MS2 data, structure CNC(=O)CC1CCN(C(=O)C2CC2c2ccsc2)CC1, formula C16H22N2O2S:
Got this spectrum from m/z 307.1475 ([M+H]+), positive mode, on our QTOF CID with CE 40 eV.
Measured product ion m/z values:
77.0382 -> I=5
79.0540 -> I=12
82.0649 -> I=37
83.0489 -> I=7
89.0382 -> I=5
107.0494 -> I=21
118.0411 -> I=3
123.0267 -> I=91
126.0916 -> I=82
133.0111 -> I=54
140.1073 -> I=16
150.0140 -> I=5
151.0217 -> I=100
157.1341 -> I=19
